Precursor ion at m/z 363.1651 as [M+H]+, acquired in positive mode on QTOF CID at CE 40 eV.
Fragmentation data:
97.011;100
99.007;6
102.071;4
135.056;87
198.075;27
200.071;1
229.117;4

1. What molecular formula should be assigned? C18H23FN4OS
2. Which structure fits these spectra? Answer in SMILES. Cc1cnccc1NC(=O)N(C)CC1CC(F)CN1Cc1cccs1
3. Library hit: 3-{[(2S,4S)-4-fluoro-1-[(thiophen-2-yl)methyl]pyrrolidin-2-yl]methyl}-3-methyl-1-(3-methylpyridin-4-yl)urea
